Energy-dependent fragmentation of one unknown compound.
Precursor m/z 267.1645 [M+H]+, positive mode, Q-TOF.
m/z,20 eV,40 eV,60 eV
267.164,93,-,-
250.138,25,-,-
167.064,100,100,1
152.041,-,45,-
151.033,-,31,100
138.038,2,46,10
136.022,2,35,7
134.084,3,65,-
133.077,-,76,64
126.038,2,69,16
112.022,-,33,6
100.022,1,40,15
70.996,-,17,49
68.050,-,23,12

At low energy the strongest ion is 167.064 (C8H11N2S+), but at high energy 151.033 (C7H7N2S+) outgrows it.
Product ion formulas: 250.138 C13H20N3S+, 167.064 C8H11N2S+, 152.041 C7H8N2S+, 151.033 C7H7N2S+, 138.038 C7H8NS+, 136.022 C7H6NS+, 112.022 C5H6NS+, 100.022 C4H6NS+
What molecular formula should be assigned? C13H22N4S
What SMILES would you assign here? CN(c1nc(CN2CCC(N)CC2)cs1)C1CC1
Known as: 1-({2-[cyclopropyl(methyl)amino]-1,3-thiazol-4-yl}methyl)piperidin-4-amine
